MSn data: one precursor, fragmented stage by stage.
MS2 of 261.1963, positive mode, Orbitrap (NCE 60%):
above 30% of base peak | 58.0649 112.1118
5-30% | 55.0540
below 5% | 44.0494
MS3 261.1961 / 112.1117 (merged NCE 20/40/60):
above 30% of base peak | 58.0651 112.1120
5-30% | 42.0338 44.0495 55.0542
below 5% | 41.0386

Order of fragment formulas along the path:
C16H25N2O+, minus C9H11NO gives C7H14N+
Adduct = [M+H]+
Formula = C16H24N2O
Smiles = Cc1cccc(C)c1NC(=O)CN1CCCCCC1
Name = Pincainide
